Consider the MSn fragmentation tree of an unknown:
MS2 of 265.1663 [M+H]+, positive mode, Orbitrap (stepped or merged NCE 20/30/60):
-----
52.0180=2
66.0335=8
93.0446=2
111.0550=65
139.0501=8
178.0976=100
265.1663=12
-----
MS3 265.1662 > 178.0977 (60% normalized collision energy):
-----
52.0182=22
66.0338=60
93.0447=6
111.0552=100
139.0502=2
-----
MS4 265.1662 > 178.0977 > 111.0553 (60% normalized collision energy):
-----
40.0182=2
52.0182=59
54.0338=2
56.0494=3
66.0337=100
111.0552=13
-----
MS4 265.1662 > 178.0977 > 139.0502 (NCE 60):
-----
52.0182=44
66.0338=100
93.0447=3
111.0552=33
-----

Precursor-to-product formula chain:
C13H21N4O2+ -(C4H9NO)-> C9H12N3O+ -(C4H5N)-> C5H7N2O+
Formula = C13H20N4O2
Smiles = Cc1cnc(C(=O)N(C)CCN2CCOCC2)cn1
